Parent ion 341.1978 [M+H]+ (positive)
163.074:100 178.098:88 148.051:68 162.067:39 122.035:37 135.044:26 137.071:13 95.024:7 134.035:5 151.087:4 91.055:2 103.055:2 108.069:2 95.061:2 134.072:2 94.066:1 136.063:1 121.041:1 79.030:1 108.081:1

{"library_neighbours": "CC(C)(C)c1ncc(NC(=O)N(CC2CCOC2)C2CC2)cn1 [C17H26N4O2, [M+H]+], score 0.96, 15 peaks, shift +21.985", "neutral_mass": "340.1899", "formula": "C19H24N4O2", "smiles": "CC(C)(C)c1ncc(NC(=O)N2CCOC(c3ccccc3)C2)cn1", "name": "N-(2-tert-butylpyrimidin-5-yl)-2-phenylmorpholine-4-carboxamide", "instrument": "Bruker timsTOF Pro 2", "collision_energy": "60 eV", "ccs": "193.1"}
